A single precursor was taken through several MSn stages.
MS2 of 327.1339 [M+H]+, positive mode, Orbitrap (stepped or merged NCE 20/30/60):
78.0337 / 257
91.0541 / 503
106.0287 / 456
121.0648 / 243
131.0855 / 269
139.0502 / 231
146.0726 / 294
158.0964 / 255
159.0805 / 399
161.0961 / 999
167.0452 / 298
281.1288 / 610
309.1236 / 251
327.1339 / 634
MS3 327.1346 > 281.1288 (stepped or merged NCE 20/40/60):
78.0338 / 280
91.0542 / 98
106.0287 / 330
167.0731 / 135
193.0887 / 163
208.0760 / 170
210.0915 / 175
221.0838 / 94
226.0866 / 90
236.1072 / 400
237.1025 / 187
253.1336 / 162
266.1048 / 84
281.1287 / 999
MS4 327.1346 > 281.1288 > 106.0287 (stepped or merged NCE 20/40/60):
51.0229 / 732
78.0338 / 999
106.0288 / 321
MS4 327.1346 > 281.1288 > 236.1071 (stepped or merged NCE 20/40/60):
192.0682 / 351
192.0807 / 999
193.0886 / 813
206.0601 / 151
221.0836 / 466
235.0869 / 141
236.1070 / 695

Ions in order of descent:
C18H19N2O4+ -(CH2O2)-> C17H17N2O2+ -(C11H13NO)-> C6H4NO+
C18H19N2O4+ -(CH2O2)-> C17H17N2O2+ -(CH3NO)-> C16H14NO+
Determine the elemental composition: C18H18N2O4
Proposed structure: OC(=O)c1ccnc(C(=O)NC(c2ccc(OC)cc2)C2CC2)c1
